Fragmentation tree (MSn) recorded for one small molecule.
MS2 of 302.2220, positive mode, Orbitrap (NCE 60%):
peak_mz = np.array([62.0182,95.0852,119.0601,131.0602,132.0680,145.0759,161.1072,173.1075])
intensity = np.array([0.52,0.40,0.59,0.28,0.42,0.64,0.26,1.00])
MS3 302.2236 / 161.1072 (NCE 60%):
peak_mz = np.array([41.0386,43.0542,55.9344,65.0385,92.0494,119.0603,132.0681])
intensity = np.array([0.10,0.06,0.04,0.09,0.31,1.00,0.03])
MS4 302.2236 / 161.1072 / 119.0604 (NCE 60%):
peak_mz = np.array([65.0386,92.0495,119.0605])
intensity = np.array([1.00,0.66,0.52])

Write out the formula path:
C18H28N3O+, minus C8H15NO gives C10H13N2+, minus C3H6 gives C7H7N2+
Which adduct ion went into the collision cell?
[M+H]+
Formula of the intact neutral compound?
C18H27N3O
Which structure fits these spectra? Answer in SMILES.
CCCn1c(CNCC2(O)CCCCC2)nc2ccccc21
